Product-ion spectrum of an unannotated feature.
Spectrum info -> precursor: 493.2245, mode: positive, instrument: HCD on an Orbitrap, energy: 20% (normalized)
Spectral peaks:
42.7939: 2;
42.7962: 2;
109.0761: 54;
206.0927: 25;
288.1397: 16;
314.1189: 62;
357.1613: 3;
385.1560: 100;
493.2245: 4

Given [M+H]+, one obtains M = 493.2245 - 1.0073 = 492.2172 Da.
Searched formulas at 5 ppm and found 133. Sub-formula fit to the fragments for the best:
C27H29FN4O4 -0.1 ppm, 99%
C20H37N4O6PS +0.2 ppm, 99%
C24H34Cl2N6O +0.2 ppm, 99%
C17H27F3N10O4 +0.7 ppm, 99%
C23H28N10OS +0.8 ppm, 99%
No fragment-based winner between C27H29FN4O4 and C24H34Cl2N6O; C27H29FN4O4 is assigned (-0.1 ppm, RDBE 15).
Proposed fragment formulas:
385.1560 C21H22FN2O4+, loss of C6H8N2
357.1613 C20H22FN2O3+, loss of C7H8N2O
314.1189 C18H17FNO3+, loss of C9H13N3O
288.1397 C17H19FNO2+, loss of C10H11N3O2
206.0927 C10H12N3O2+, loss of C17H18FNO2
109.0761 C6H9N2+, loss of C21H21FN2O4
Assign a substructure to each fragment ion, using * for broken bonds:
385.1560 *C(=O)C(C)NC(=O)N1CCc2cc(OC)c(OC)cc2C1c1ccc(F)cc1
357.1613 *C(C)NC(=O)N1CCc2cc(OC)c(OC)cc2C1c1ccc(F)cc1
314.1189 *C(=O)N1CCc2cc(OC)c(OC)cc2C1c1ccc(F)cc1
288.1397 *N1CCc2cc(OC)c(OC)cc2C1c1ccc(F)cc1
With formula C27H29FN4O4, the structure that explains the spectrum is c1ccnc(CNC(=O)C(C)NC(=O)N2CCc3cc(OC)c(OC)cc3C2c2ccc(F)cc2)c1.
